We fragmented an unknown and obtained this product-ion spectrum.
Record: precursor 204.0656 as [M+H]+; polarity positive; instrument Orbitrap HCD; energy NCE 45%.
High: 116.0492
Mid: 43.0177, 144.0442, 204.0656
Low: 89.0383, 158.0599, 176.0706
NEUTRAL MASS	203.0582
PRECURSOR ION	C11H10NO3+
FRAGMENTS	158.0599 C10H8NO+, 144.0442 C9H6NO+, 116.0492 C8H6N+
NEUTRAL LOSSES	CH2O2 (formic acid (or H2O + CO)) to 158.0599
FORMULA	C11H9NO3
RDBE	8
GROUPS	carboxylic acid; benzene ring
SMILES	c1cccc(-c2nc(C(=O)O)c(C)o2)c1
